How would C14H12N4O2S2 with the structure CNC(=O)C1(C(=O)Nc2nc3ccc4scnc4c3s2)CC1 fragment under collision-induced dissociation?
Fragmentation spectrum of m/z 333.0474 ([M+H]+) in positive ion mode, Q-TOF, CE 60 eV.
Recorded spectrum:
233.979 100 C9H4N3OS2+
206.968 90
205.984 39 C8H4N3S2+
178.974 17
165.978 8
138.968 7
179.958 6
201.000 6
208.000 5 C8H6N3S2+
162.012 4
163.963 3
147.002 3
126.055 2 C6H8NO2+
